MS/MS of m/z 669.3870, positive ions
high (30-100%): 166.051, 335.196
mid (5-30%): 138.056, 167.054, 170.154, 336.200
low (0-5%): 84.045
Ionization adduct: [2M+H]+. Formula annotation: C18H26N2O4. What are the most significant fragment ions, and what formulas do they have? 335.196 C18H27N2O4+, 170.154 C10H20NO+, 166.051 C8H8NO3+, 138.056 C7H8NO2+. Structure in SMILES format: CCOC1CC(NC(=O)Cn2c(C)cc(O)cc2=O)C12CCCC2. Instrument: Bruker timsTOF Pro 2. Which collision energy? stepped 20/40/60 eV. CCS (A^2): 265.4.
